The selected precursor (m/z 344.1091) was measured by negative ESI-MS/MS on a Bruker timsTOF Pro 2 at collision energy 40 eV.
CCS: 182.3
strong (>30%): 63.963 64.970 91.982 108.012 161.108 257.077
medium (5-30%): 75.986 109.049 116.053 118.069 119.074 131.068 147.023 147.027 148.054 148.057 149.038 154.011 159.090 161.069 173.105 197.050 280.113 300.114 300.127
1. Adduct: [M-H]-
2. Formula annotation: C14H20FN3O4S
3. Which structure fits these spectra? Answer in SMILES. CN(C)S(=O)(=O)N1CCN(Cc2ccc(C(=O)O)cc2F)CC1
4. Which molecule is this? 4-{[4-(dimethylsulfamoyl)piperazin-1-yl]methyl}-3-fluorobenzoic acid
